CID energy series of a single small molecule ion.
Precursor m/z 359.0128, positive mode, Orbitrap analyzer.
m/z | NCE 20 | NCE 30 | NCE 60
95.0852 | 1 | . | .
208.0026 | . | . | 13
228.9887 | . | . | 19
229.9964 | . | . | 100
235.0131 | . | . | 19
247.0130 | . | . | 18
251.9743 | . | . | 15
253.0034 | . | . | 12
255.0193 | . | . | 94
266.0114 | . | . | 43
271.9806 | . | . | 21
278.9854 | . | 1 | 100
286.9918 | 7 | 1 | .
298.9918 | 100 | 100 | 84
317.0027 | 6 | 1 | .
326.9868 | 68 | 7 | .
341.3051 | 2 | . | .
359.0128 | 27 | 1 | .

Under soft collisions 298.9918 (C12H6F3N2S2+) leads; under hard collisions 278.9854 (C12H5F2N2S2+) leads.
ADDUCT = [M+H]+
FRAGMENTS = 326.9868 C13H6F3N2OS2+; 298.9918 C12H6F3N2S2+; 278.9854 C12H5F2N2S2+; 271.9806 C11H5F3NS2+; 251.9743 C11H4F2NS2+; 229.9964 C11H6N2S2+; 228.9887 C11H5N2S2+
FORMULA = C14H9F3N2O2S2
SMILES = COC(=O)c1cc(C(F)(F)F)nc(SCc2cccs2)c1C#N
